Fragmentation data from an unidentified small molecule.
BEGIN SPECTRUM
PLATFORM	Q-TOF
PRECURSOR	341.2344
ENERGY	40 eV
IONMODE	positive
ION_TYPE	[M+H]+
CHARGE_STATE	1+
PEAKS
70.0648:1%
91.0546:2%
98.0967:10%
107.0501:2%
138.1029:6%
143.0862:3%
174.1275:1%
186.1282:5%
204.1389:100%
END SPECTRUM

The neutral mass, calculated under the [M+H]+ assumption, is 341.2344 - 1.0073 = 340.2271 Da.
20 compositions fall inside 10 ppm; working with C20H28N4O (+2.4 ppm; RDBE 9).
Key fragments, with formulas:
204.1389 C13H18NO+, loss of C7H11N3
186.1282 C13H16N+, loss of C7H13N3O
143.0862 C11H11+, loss of C9H18N4O
138.1029 C7H12N3+, loss of C13H17NO
98.0967 C6H12N+, loss of C14H17N3O
Q: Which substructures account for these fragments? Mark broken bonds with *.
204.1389 *CN1CCCC(CO)(c2ccccc2)C1
186.1282 *CN1CCCC(C*)(c2ccccc2)C1
138.1029 *c1nnc2n1CCCCC2
The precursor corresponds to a C20H28N4O species with structure OCC1(c2ccccc2)CCCN(Cc2nnc3n2CCCCC3)C1.
